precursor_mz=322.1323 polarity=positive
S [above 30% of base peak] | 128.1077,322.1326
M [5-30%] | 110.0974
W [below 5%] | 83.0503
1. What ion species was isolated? [M+H]+
2. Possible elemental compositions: C9H20ClN9S (-0.2 ppm), C16H20ClN3O2 (+1.9 ppm), C14H19N5O2S (-2.9 ppm), C19H16FN3O (-8.5 ppm); 45 CHNOPSFCl formulas within 10 ppm
3. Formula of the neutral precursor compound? C16H20ClN3O2
4. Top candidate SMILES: N#Cc1ccc(NC(=O)CCN2CCC(CO)CC2)cc1Cl
5. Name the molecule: N-(3-chloro-4-cyanophenyl)-3-[4-(hydroxymethyl)piperidin-1-yl]propanamide
6. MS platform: Bruker timsTOF Pro 2
7. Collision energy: 20/40/60 eV combined
8. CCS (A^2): 186.4
